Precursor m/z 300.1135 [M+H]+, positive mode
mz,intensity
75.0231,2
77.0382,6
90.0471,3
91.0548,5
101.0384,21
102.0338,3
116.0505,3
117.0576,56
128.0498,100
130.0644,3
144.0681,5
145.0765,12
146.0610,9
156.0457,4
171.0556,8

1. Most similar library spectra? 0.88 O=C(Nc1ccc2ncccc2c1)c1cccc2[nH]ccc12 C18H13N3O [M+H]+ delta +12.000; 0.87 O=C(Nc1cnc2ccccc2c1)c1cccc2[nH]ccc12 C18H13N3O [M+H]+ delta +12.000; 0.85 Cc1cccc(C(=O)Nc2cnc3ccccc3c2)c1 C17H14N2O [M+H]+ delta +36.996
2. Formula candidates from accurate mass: C11H15ClFN7 (+0.2 ppm), C19H13N3O (+1.2 ppm), C11H17F4N3S (-5.7 ppm); 33 CHNOPSFCl formulas within 10 ppm
3. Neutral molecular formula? C19H13N3O
4. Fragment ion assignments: 171.0556 C10H7N2O+; 145.0765 C9H9N2+; 144.0681 C9H8N2+; 128.0498 C9H6N+; 77.0382 C6H5+
5. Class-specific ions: 77.0382 = phenyl
6. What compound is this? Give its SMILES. O=C(Nc1ccc2ncccc2c1)c1cccc2ncccc12
7. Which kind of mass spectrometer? Bruker timsTOF Pro 2
8. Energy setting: 60 eV
9. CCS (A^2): 176.9
